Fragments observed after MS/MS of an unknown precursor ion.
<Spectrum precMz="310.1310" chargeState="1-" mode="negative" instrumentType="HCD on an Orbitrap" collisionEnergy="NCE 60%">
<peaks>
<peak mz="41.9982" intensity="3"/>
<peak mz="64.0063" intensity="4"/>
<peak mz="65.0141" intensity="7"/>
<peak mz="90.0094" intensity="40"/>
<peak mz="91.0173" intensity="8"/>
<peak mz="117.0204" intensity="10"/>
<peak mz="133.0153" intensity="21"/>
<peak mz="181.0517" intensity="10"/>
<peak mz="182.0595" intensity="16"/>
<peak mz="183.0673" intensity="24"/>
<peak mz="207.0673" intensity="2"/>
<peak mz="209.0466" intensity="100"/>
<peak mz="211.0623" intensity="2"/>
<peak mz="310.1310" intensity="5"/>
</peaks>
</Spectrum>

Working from [M-H]-: M = 310.1310 + 1.0073 = 311.1383 Da.
Formula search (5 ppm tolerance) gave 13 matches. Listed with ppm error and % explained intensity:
C16H17N5O2 +0.2 ppm, 100%
C12H22FNO7 +0.8 ppm, 64%
C13H26FNO2S2 -2.0 ppm, 72%
C11H18ClN9 +2.9 ppm, 78%
Note: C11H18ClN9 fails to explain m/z 41.9982, but C16H17N5O2 accounts for it as CNO-.
C16H17N5O2 accounts for the largest share of fragment intensity and is selected (+0.2 ppm, RDBE 11).
Fragments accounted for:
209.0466 C11H5N4O-, loss of C5H11NO
183.0673 C10H7N4-, loss of C6H9NO2
182.0595 C10H6N4-, loss of C6H10NO2
181.0517 C10H5N4-, loss of C6H11NO2
133.0153 C5HN4O-, loss of C11H15NO
117.0204 C5HN4-, loss of C11H15NO2
90.0094 C4N3-, loss of C12H16N2O2
Structure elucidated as N#Cc1cnn(-c2ccccc2)c1NC(=O)CN1CCOCC1; its formula is C16H17N5O2.
